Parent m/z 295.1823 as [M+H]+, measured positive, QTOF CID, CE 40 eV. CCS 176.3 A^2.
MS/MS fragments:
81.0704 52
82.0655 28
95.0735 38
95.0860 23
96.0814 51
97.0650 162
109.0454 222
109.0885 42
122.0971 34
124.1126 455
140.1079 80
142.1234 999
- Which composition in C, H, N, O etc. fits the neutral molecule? C16H23FN2O2
- Substructure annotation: amide; alcohol; tertiary amine; benzene ring; piperidine; aryl fluoride
- Which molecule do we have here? N-[(4-fluorophenyl)methyl]-2-[4-(1-hydroxyethyl)piperidin-1-yl]acetamide
- Compound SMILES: CC(O)C1CCN(CC(=O)NCc2ccc(F)cc2)CC1
